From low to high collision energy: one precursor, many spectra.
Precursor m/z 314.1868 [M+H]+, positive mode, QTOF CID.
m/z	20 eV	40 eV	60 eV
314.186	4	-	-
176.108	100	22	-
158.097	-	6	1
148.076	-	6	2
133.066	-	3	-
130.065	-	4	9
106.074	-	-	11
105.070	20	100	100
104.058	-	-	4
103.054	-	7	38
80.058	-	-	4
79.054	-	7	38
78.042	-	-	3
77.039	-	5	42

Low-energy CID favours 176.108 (C11H14NO+), whereas high-energy CID favours 105.070 (C8H9+).
FRAGMENTS	176.108 C11H14NO+, 105.070 C8H9+, 103.054 C8H7+, 79.054 C6H7+, 77.039 C6H5+
FORMULA	C18H23N3O2
SMILES	CCN(CCc1ccccc1)C(=O)Nc1c(C)noc1C1CC1
NAME	3-(5-cyclopropyl-3-methyl-1,2-oxazol-4-yl)-1-ethyl-1-(2-phenylethyl)urea
